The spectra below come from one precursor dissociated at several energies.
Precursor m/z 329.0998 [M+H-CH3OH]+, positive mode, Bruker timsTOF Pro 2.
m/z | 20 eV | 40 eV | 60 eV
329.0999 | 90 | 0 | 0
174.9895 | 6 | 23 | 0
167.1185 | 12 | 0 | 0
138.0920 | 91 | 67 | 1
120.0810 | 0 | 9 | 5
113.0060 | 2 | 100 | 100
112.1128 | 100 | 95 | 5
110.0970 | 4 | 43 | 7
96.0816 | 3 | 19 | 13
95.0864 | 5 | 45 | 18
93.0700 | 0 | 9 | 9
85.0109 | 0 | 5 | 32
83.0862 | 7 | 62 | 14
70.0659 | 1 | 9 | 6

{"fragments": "174.9895 C6H7O2S2+; 167.1185 C9H15N2O+; 138.0920 C8H12NO+; 112.1128 C7H14N+; 110.0970 C7H12N+; 96.0816 C6H10N+; 95.0864 C7H11+; 85.0109 C4H5S+", "formula": "C15H24N2O4S2", "smiles": "COC1(C)CCCN(C(=O)NCc2ccc(S(C)(=O)=O)s2)CC1"}
